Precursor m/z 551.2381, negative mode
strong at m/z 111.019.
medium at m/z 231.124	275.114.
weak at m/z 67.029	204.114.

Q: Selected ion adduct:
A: [2M-H]-
Q: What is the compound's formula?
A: C13H16N4O3
Q: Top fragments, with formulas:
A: 275.114 C13H15N4O3-, 231.124 C12H15N4O-, 111.019 C4H3N2O2-
Q: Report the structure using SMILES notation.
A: Cc1ccc(C(=O)NCCn2cnc(C(=O)O)c2)n1C
Q: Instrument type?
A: Bruker timsTOF Pro 2
Q: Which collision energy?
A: 40 eV
Q: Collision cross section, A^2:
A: 228.4
